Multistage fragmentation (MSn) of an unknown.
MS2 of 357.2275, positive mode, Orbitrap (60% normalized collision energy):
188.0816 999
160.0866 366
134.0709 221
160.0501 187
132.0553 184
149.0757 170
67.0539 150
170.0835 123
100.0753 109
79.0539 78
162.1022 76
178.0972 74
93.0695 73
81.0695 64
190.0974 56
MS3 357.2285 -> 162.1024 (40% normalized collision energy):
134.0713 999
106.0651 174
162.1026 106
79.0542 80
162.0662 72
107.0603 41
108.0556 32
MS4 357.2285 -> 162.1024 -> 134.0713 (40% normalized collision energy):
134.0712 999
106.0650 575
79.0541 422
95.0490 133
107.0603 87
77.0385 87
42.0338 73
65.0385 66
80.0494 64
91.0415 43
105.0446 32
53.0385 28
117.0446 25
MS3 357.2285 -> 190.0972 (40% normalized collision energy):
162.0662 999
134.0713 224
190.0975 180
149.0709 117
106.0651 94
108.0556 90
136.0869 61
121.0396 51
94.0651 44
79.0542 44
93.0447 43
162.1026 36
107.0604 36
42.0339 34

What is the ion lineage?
C20H29N4O2+ -(C11H17NO2)-> C9H12N3+ -(C2H4)-> C7H8N3+
C20H29N4O2+ -(C10H17NO)-> C10H12N3O+
- Which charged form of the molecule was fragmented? [M+H]+
- Best-fit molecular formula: C20H28N4O2
- Annotation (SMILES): CCn1ncc2cc(C(=O)NC3CCC4(CCOCC4)CC3)c(C)nc21
